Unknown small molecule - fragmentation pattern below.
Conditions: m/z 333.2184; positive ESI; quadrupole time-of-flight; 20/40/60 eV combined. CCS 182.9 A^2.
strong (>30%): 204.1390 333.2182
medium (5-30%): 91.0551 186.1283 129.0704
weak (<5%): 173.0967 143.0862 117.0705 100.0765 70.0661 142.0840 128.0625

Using [M+H]+, the arithmetic 333.2184 - 1.0073 gives 332.2111 Da for M.
19 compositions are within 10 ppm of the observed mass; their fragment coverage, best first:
C19H28N2O3 +3.4 ppm, 83%
C12H25FN8O2 +8.0 ppm, 74%
C16H30ClFN4 -9.6 ppm, 68%
C17H25FN6 -4.1 ppm, 16%
Formula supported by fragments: C19H28N2O3, +3.4 ppm, RDBE 7.
The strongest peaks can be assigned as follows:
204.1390 C13H18NO+, loss of C6H11NO2
186.1283 C13H16N+, loss of C6H13NO3
173.0967 C12H13O+, loss of C7H16N2O2
129.0704 C10H9+, loss of C9H20N2O3
91.0551 C7H7+, loss of C12H22N2O3; benzyl/tropylium
Bond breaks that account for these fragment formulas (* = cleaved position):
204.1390 *CN1CCCC1(CO)Cc1ccccc1
173.0967 *CCCC(*)(CO)Cc1ccccc1
91.0551 *Cc1ccccc1
ID: C1CN(CCC(=O)N2CCOCC2)C(CO)(Cc2ccccc2)C1  FORMULA: C19H28N2O3
